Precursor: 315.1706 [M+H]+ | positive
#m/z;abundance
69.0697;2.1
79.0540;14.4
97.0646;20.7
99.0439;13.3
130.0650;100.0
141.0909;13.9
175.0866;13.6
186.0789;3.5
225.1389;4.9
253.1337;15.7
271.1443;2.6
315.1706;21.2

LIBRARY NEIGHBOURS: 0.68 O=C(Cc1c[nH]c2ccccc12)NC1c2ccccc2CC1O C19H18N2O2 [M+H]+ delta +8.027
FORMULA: C18H22N2O3
FRAGMENTS: 253.1337 C16H17N2O+; 141.0909 C8H13O2+; 130.0650 C9H8N+; 97.0646 C6H9O+; 79.0540 C6H7+
SMILES: O=C(Cn1ccc2ccccc21)NC1CCC2OCCOC2C1
INSTRUMENT: Orbitrap ID-X
COLLISION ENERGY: NCE 30
